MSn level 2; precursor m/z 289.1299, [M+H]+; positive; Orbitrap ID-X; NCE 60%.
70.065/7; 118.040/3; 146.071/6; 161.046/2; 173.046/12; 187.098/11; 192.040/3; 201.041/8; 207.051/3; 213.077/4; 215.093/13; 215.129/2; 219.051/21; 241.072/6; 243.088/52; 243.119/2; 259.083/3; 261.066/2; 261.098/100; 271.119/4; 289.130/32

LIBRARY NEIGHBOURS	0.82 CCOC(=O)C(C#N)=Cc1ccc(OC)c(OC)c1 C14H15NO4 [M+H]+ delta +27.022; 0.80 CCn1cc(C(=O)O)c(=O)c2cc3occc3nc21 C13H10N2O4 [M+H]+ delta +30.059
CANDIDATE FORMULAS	C13H24Cl2F2 (+1.1 ppm), C14H16N4O3 (+1.3 ppm), C11H17FN4O4 (-2.6 ppm), C9H17ClN8O (+4.3 ppm); 15 CHNOPSFCl formulas within 5 ppm
FORMULA	C14H16N4O3
PRECURSOR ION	C14H17N4O3+
FRAGMENTS	261.098 C12H13N4O3+, 243.088 C12H11N4O2+, 219.051 C9H7N4O3+, 215.093 C11H11N4O+, 201.041 C9H5N4O2+, 187.098 C10H11N4+, 173.046 C8H5N4O+, 70.065 C4H8N+
NEUTRAL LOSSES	C2H4 (ethylene) to 261.098
DIAGNOSTIC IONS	70.065 = pyrrolinium (proline/pyrrolidine immonium)
CLASS	Organoheterocyclic compounds > Pyridopyrimidines
SMILES	CCn1cc(C(=O)O)c(=O)c2cnc(N3CCCC3)nc21
NAME	piromidic acid
